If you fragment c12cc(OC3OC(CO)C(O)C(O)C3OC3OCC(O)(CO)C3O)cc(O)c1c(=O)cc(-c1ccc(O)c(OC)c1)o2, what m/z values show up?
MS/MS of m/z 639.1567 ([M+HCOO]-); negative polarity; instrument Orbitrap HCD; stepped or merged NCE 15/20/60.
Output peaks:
[
255.0292[36] = C14H7O5-
283.0241[82] = C15H7O6-
284.0320[907] = C15H8O6-
285.0399[54] = C15H9O6-
297.0399[46] = C16H9O6-
298.0477[53] = C16H10O6-
299.0554[999] = C16H11O6-
593.1516[175] = C27H29O15-
]
